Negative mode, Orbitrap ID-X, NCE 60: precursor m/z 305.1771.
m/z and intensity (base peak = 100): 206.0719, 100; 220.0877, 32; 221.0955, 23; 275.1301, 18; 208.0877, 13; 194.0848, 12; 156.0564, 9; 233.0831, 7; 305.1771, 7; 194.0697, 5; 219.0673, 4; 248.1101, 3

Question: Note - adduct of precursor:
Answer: [M-H]-
Question: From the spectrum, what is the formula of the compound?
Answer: C19H22N4
Question: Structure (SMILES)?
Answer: CCCc1cc(NC(C)CC)n2c(nc3ccccc32)c1C#N
